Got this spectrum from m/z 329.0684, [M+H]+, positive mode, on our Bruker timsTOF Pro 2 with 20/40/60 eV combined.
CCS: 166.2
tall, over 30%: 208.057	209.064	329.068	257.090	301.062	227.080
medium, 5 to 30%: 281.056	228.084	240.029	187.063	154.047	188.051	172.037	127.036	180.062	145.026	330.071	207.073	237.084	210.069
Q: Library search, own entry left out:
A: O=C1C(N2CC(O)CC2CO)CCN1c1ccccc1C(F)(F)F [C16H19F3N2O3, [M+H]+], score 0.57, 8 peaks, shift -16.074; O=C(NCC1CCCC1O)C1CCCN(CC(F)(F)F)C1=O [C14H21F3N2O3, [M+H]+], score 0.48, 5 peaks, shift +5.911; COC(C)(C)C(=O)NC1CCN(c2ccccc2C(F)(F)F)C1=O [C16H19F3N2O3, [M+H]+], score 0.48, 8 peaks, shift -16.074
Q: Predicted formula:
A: C13H11F3N4OS
Q: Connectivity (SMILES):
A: O=C1C(Sc2cnn[nH]2)CCN1c1ccccc1C(F)(F)F
